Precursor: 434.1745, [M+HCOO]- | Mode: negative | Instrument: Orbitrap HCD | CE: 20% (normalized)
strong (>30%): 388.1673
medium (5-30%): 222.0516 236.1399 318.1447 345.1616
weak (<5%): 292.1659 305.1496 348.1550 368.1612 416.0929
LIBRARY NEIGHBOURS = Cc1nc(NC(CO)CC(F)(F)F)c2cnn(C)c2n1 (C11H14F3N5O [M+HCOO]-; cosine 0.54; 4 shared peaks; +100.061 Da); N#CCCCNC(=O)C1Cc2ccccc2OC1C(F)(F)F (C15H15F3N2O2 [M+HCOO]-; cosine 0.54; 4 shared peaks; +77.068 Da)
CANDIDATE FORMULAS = C17H25F2N3O5 (+0.2 ppm), C17H31ClF3NOS (-1.0 ppm), C13H24FN9O2S (+1.4 ppm), C20H27N3O3S (-2.6 ppm); 47 CHNOPSFCl formulas within 5 ppm
FORMULA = C17H25F2N3O5
FRAGMENTS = 388.1673 C17H24F2N3O5-; 345.1616 C16H23F2N2O4-; 318.1447 C16H20N3O4-; 236.1399 C12H18N3O2-; 222.0516 C9H8N3O4-
SMILES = CCCC(CCC)C(=O)Nc1ccn(C2OC(CO)C(O)C2(F)F)c(=O)n1
